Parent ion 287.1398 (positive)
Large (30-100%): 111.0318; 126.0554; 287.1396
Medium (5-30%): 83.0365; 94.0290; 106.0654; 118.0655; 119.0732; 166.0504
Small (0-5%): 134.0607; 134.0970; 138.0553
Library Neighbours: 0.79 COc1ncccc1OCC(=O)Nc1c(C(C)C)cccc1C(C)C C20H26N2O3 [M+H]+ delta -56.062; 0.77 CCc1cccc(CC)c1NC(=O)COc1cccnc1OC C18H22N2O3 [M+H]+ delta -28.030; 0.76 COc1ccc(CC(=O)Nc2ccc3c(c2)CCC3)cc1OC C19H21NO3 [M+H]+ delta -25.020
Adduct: [M+H]+
Formula: C16H18N2O3
Groups: amide; methoxy; benzene ring; pyridine
Smiles: CCc1ccccc1NC(=O)COc1ccc(OC)nc1
Instrument: Bruker timsTOF Pro 2
Collision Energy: 20/40/60 eV combined
Ccs: 171.9
